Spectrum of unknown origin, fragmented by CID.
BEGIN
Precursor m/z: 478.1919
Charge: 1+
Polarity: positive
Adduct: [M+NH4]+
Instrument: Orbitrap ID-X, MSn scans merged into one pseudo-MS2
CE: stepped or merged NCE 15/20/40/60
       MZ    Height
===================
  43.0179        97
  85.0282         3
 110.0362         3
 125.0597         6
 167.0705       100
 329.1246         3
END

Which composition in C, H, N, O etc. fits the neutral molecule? C20H28O12
Give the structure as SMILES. OC1C(OCC2OC(Oc3ccc(C(C)=O)cc3OC)C(O)C(O)C2O)OCC(O)C1O
State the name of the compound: Neolloydosin
